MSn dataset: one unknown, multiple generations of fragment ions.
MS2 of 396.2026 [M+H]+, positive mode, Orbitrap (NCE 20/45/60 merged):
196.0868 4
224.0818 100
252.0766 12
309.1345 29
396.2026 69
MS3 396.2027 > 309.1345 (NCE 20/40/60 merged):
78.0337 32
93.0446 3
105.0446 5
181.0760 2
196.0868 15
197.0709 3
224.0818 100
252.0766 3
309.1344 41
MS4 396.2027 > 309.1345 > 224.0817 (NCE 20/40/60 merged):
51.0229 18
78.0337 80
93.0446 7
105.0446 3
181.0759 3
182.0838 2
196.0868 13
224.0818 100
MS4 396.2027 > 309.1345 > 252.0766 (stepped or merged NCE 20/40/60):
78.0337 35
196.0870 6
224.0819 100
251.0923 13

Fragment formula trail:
C21H26N5O3+ -(C4H9NO)-> C17H17N4O2+ -(C4H7NO)-> C13H10N3O+
C21H26N5O3+ -(C4H9NO)-> C17H17N4O2+ -(C3H7N)-> C14H10N3O2+
Q: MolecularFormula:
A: C21H25N5O3
Q: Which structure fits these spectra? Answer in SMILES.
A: O=C(Cn1c(=O)n(-c2ccccc2)c2ncccc21)NCCCN1CCOCC1
Q: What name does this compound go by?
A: N-[3-(MORPHOLIN-4-YL)PROPYL]-2-{2-OXO-3-PHENYL-1H,2H,3H-IMIDAZO[4,5-B]PYRIDIN-1-YL}ACETAMIDE
